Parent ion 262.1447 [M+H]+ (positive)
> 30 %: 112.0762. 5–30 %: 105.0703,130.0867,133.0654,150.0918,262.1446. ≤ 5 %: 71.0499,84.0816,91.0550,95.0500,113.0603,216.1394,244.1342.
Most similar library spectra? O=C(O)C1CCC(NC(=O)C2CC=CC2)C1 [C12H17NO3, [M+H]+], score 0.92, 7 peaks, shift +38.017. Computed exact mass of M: 261.1365. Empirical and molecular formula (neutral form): C15H19NO3. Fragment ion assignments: 150.0918 C9H12NO+; 133.0654 C9H9O+; 130.0867 C6H12NO2+; 113.0603 C6H9O2+; 112.0762 C6H10NO+; 105.0703 C8H9+; 71.0499 C4H7O+. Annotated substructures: carboxylic acid, amide, benzene ring. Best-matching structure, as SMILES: O=C(O)CC1CC(NC(=O)CCc2ccccc2)C1. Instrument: Bruker timsTOF Pro 2. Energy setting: 20 eV.
